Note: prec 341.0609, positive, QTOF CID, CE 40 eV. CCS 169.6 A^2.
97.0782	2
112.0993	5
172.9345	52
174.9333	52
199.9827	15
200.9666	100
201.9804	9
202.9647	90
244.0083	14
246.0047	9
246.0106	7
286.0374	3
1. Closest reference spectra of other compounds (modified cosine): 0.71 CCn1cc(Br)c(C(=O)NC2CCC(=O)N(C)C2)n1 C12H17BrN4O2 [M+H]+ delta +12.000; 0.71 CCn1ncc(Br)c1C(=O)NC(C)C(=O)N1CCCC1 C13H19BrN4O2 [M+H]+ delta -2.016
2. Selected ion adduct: [M+H]+
3. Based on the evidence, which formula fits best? C13H17BrN4O2
4. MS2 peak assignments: 244.0083 C8H11BrN3O+; 200.9666 C6H6BrN2O+; 199.9827 C6H7BrN3+; 172.9345 C4H2BrN2O+; 112.0993 C6H12N2+
5. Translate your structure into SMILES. CCn1cc(Br)c(C(=O)N2CCN(C3CC3)C(=O)C2)n1
6. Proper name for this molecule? 4-(4-bromo-1-ethyl-1H-pyrazole-3-carbonyl)-1-cyclopropylpiperazin-2-one
